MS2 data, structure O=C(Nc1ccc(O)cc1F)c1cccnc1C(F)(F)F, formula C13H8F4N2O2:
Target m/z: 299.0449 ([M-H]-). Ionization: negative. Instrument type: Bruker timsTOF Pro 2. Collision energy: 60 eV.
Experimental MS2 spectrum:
250.0355 57
222.0410 39
211.0310 27
203.0404 6
183.0361 82
182.0463 11
163.0318 38
162.0210 9
152.0149 17
146.0221 100
136.0209 79
125.0284 97
105.0220 70
104.0135 26
92.9957 25
90.0340 9
76.0194 30
